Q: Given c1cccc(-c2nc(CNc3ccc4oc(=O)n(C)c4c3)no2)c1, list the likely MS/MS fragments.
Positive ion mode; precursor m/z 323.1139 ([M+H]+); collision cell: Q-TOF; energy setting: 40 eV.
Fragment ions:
strong (>30%): 105.035 177.066 [C9H9N2O2+]
medium (5-30%): 77.040 [C6H5+] 120.045 [C7H6NO+] 131.061 [C8H7N2+] 149.048 157.064 158.072 [C9H8N3+]
weak (<5%): 118.067 164.058 [C8H8N2O2+] 175.051 [C9H7N2O2+] 220.086
CCS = 267.4
